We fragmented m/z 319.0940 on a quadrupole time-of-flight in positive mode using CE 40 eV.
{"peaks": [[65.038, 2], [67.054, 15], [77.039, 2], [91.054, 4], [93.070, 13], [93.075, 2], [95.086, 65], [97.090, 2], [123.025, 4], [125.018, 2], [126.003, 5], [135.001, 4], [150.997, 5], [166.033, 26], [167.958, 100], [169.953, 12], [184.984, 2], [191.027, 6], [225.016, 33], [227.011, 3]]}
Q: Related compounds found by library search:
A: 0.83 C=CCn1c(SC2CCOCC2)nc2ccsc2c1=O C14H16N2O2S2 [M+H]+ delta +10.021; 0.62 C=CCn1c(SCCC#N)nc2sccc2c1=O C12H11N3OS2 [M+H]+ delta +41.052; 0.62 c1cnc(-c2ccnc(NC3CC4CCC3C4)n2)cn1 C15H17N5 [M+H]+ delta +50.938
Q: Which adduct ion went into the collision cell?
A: [M+H-H2O]+
Q: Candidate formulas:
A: C14H14F2N6S (+1.2 ppm), C16H20N2O2S2 (+2.0 ppm), C13H16ClF3N4O (+2.4 ppm), C15H22ClFO3S (+3.2 ppm); 91 CHNOPSFCl formulas within 10 ppm
Q: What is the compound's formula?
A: C16H20N2O2S2
Q: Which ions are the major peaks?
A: 225.016 C9H9N2OS2+; 167.958 C6H2NOS2+; 95.086 C7H11+
Q: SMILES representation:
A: C=CCn1c(SCC2(O)CCCCC2)nc2sccc2c1=O
Q: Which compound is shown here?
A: 2-{[(1-hydroxycyclohexyl)methyl]sulfanyl}-3-(prop-2-en-1-yl)-3H,4H-thieno[2,3-d]pyrimidin-4-one
